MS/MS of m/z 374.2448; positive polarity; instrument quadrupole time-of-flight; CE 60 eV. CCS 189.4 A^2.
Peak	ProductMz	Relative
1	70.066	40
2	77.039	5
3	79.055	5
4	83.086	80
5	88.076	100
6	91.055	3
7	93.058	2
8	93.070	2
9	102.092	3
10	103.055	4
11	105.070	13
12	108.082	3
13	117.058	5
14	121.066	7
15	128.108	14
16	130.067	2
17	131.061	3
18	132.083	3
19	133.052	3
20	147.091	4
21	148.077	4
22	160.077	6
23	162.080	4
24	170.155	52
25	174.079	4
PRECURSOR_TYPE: [M+H]+. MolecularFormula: C21H31N3O3. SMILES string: Cc1cc(C)cc(OCc2noc(CN(CC(C)O)C3CCCCC3)n2)c1.
